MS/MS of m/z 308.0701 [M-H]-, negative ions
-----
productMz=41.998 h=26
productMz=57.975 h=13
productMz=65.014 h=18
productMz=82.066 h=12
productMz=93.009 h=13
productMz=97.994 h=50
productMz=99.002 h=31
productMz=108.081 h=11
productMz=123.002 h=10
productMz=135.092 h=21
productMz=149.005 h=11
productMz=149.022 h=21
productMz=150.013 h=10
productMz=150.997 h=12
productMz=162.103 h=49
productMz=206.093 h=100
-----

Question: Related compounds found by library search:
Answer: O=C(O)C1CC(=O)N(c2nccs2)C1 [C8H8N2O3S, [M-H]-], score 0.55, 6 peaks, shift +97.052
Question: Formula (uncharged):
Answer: C13H15N3O4S
Question: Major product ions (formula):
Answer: 150.997 C6H3N2OS-, 150.013 C6H4N3S-, 149.005 C6H3N3S-, 82.066 C5H8N-, 41.998 CNO-
Question: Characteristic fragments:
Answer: 41.998 = cyanate
Question: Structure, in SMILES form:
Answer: CC(C)CC(NC(=O)c1cnc2sccn2c1=O)C(=O)O
Question: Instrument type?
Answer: Orbitrap ID-X
Question: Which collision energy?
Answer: NCE 60
